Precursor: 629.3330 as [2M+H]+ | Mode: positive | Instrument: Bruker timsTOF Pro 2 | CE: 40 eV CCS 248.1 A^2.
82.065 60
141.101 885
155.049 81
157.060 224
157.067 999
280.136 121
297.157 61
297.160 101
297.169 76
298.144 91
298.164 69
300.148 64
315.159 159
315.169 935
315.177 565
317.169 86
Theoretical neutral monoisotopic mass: 314.1630. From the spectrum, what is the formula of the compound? C18H22N2O3. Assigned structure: c1cc(C(=O)N2CCCC(O)(CC(N)=O)C2)cc2c1C=CCC2.
